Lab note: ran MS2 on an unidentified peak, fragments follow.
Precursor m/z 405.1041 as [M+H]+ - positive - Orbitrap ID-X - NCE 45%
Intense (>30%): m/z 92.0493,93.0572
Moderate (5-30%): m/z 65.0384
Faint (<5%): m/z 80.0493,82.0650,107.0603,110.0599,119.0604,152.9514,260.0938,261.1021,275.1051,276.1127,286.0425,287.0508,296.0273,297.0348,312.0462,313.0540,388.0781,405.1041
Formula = C21H14ClFN6
Groups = aniline nitrogen, nitrile, benzene ring, pyridine, aryl fluoride, aryl chloride
Smiles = N#Cc1cnc2cnc(NCc3cccnc3)cc2c1Nc1ccc(F)c(Cl)c1
Name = Tpl2 Kinase Inhibitor
